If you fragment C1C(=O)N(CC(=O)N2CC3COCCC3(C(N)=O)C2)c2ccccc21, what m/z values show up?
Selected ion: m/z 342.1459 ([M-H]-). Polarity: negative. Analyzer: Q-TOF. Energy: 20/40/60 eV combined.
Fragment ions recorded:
116.0496 = 5% [C8H6N-]
144.0450 = 46% [C9H6NO-]
169.0977 = 5% [C8H13N2O2-]
172.0400 = 30% [C10H6NO2-]
342.1451 = 100% [C18H20N3O4-]
